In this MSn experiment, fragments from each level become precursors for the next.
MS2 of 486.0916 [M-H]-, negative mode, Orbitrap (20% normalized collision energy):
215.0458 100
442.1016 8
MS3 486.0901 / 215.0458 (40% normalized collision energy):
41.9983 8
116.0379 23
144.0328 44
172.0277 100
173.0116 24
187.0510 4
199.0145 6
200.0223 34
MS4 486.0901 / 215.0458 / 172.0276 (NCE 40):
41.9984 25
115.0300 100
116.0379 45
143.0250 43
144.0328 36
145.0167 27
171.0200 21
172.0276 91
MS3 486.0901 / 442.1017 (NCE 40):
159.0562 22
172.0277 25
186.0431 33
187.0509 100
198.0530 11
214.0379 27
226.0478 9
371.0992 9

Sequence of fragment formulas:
C23H15F3N3O6-, minus CO2 gives C22H15F3N3O4-
1. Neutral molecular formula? C23H16F3N3O6
2. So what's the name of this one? Fulacimstat
3. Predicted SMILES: Cn1c(=O)oc2cc(-n3cc(C(=O)O)c(=O)n(C4CCc5c4cccc5C(F)(F)F)c3=O)ccc21
